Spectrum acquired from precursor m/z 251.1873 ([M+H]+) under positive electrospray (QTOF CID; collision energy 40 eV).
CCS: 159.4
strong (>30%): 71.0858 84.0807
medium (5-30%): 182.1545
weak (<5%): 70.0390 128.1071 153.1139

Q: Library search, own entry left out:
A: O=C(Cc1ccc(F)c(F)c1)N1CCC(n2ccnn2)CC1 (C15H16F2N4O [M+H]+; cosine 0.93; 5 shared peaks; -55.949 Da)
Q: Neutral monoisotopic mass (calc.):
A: 250.1794
Q: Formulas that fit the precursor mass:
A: C10H23FN4O2 (-1.9 ppm), C13H22N4O (+2.6 ppm), C11H27N2O2P (-4.0 ppm), C12H27ClN2O (-4.7 ppm), C12H26O5 (+8.0 ppm)
Q: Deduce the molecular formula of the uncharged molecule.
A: C13H22N4O
Q: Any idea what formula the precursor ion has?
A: C13H23N4O+
Q: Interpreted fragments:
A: 182.1545 C11H20NO+, 84.0807 C5H10N+, 71.0858 C5H11+
Q: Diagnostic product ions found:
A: 84.0807 = tetrahydropyridinium (piperidine type)
Q: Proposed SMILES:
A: CCC(C)(C)C(=O)N1CCCC(n2cncn2)C1
Q: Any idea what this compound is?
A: 2,2-dimethyl-1-[3-(1H-1,2,4-triazol-1-yl)piperidin-1-yl]butan-1-one
